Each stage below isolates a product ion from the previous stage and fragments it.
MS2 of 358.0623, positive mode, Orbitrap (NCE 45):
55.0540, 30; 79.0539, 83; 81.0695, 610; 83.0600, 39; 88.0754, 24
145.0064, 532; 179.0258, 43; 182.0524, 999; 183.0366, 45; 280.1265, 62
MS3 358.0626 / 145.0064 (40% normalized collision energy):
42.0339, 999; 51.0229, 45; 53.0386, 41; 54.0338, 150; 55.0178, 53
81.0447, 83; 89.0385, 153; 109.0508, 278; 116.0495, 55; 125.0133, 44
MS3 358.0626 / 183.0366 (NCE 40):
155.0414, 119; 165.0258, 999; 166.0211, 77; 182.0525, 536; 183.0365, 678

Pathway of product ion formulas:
C14H17ClN3O4S+, minus C10H12ClNO2 gives C4H5N2O2S+
1. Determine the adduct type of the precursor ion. [M+H]+
2. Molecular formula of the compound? C14H16ClN3O4S
3. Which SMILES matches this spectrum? Cn1cc(S(=O)(=O)NCC(Cc2cccc(Cl)c2)C(=O)O)cn1
